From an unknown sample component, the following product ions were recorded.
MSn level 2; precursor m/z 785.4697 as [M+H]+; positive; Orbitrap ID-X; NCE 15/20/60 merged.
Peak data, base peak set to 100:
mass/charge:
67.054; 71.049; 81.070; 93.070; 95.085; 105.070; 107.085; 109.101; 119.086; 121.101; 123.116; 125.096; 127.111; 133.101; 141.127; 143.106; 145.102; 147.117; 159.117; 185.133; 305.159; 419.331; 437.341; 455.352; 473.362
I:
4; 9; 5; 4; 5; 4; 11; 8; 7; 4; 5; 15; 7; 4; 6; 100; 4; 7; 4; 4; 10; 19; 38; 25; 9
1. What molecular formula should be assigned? C41H68O14
2. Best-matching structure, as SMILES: CC(C)(OC1OC(CO)C(O)C(O)C1O)C1CCC(C)(C2C(O)CC3(C)C4CC(O)C5C(C)(C)C(OC6OCC(O)C(O)C6O)CCC56CC46CCC23C)O1
3. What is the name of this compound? Isoastragaloside IV
